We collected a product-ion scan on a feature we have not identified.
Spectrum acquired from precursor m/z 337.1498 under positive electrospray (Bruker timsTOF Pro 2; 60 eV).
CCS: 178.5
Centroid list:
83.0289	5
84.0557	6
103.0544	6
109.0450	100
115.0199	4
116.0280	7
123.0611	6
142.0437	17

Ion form [M+H]+; neutral M computed as 337.1498 - 1.0073 = 336.1425.
52 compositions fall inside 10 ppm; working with C16H21FN4OS (+1.5 ppm; RDBE 8).
Fragment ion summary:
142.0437 C5H8N3S+, loss of C11H14FNO
123.0611 C8H8F+, loss of C8H14N4OS
116.0280 C3H6N3S+, loss of C13H16FNO
109.0450 C7H6F+, loss of C9H16N4OS; fluorobenzyl
103.0544 C8H7+, loss of C8H15FN4OS
84.0557 C3H6N3+, loss of C13H16FNOS
Bond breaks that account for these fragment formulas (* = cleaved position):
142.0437 *C(C)Sc1nncn1C
116.0280 *Sc1nncn1C
84.0557 *c1nncn1C
Our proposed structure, CC(Sc1nncn1C)C(=O)NCC(C)(C)c1ccccc1F, matches the formula C16H21FN4OS.
